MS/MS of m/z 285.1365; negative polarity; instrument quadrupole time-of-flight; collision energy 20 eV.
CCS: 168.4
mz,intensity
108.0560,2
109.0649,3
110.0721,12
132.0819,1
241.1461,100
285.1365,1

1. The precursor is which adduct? [M-H]-
2. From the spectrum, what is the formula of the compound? C15H18N4O2
3. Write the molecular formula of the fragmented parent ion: C15H17N4O2-
4. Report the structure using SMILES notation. c12ccccc1C(C(=O)O)CN(C(C)c1nc(C)n[nH]1)C2
